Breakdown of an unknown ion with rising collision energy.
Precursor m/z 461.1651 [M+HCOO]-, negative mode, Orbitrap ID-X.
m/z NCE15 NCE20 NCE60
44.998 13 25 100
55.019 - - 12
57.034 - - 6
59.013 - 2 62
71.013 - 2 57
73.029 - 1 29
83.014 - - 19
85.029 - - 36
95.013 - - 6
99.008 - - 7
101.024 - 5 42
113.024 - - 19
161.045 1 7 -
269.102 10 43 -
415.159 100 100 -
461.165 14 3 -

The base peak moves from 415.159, C19H27O10-, at the lowest energy to 44.998, CHO2-, at the highest.
1. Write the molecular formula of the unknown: C19H28O10
2. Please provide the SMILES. CC1OC(OCC2OC(OCc3ccccc3)C(O)C(O)C2O)C(O)C(O)C1O
3. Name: hydrangeifolin I
